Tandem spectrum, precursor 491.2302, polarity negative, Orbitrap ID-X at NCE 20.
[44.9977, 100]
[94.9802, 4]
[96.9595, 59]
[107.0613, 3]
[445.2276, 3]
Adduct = [M+HCOO]-
Neutral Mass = 446.2318
Formula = C26H30N4O3
Smiles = COc1ccc(CCNC(=O)C2CCN(c3ccc(-c4ccccc4)nn3)CC2)cc1OC
